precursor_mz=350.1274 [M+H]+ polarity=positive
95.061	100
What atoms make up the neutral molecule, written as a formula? C17H20ClN3O3
What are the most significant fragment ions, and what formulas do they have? 95.061 C5H7N2+
Substructure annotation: amide; methoxy; benzene ring; pyrazole; aryl chloride
Report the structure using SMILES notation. COc1ccc(Cl)c2c1N(C(=O)COCc1ccnn1C)CCC2
Instrument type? Bruker timsTOF Pro 2
CE: 40 eV
CCS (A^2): 185.0
